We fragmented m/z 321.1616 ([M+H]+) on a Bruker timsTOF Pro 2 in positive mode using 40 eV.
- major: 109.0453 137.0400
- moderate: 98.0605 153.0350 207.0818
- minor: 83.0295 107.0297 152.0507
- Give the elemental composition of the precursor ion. C17H22FN2O3+
- Any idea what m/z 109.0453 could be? C7H6F+
- Give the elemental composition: C17H21FN2O3
- Molecular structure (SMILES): CN1CCC(NC(=O)c2ccc(F)c(COCC3CC3)c2)C1=O
